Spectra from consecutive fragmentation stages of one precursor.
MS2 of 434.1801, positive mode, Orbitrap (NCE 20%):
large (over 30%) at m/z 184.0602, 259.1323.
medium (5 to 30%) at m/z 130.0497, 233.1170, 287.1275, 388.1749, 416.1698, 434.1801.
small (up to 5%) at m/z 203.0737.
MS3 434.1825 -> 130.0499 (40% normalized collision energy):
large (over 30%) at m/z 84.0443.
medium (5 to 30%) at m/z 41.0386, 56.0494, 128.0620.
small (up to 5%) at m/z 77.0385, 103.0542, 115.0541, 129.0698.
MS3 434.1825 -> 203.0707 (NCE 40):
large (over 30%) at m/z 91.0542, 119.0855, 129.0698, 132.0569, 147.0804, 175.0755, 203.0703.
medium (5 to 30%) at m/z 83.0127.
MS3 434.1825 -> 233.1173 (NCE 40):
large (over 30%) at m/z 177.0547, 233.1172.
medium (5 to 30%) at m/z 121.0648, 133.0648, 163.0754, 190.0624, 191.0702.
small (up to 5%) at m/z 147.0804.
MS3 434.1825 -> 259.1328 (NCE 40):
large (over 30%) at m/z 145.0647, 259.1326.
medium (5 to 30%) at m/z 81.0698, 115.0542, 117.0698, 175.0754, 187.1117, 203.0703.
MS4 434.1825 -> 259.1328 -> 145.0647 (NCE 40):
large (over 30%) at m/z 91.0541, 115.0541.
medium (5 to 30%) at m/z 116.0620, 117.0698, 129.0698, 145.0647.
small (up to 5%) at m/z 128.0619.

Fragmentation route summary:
C22H28NO8+ -(C17H20O5)-> C5H8NO3+
C22H28NO8+ -(C10H17NO5)-> C12H11O3+
C22H28NO8+ -(C8H11NO5)-> C14H17O3+
C22H28NO8+ -(C6H9NO5)-> C16H19O3+ -(C6H10O2)-> C10H9O+
Anyone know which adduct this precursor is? [M+H]+
Chemical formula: C22H27NO8
Class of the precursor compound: Organic acids and derivatives / Carboxylic acids and derivatives
Name: EiM07-16994
Any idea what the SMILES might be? C(CCC(=O)O)(NC(=O)C(C)Oc1ccc2c(CCCC)cc(=O)oc2c1C)C(=O)O
